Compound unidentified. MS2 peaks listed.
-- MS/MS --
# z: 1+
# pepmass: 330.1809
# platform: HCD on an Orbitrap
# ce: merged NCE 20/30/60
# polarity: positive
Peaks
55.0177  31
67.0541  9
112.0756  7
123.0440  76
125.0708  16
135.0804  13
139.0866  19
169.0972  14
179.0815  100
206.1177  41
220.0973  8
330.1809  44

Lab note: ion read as [M+H]+, so M = 330.1809 - 1.0073 = 329.1736 Da.
The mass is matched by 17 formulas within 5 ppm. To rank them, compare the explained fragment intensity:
C18H23N3O3 -1.0 ppm, 100%
C12H24N7O2P +2.2 ppm, 98%
C11H20FN9O2 +3.7 ppm, 98%
C15H24FN3O4 -4.4 ppm, 98%
C13H24ClN7O +1.6 ppm, 71%
best_formula=C18H23N3O3 ppm_error=-1.0 rdbe=9
Annotated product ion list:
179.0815 C9H11N2O2+, loss of C9H13NO
139.0866 C7H11N2O+, loss of C11H13NO2
135.0804 C9H11O+, loss of C9H13N3O2
125.0708 C6H9N2O+, loss of C12H15NO2
67.0541 C5H7+, loss of C13H17N3O3
55.0177 C3H3O+, loss of C15H21N3O2
Best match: COc1cccc(CCNC(=O)Cn2cnc(C(C)C)cc2=O)c1 [C18H23N3O3]
